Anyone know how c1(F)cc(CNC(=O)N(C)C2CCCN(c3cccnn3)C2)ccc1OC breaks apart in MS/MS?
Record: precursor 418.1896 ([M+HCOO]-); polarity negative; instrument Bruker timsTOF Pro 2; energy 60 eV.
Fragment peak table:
strong (>30%): 125.0405 94.0411
medium (5-30%): 199.0424 191.1294 165.0229 164.0522 164.0159 144.0583 137.0391 136.0182 116.0128 110.0167 108.0555 105.0337 96.0330 80.0387
weak (<5%): 154.0686 137.0428 90.0119
Collision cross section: 201.1
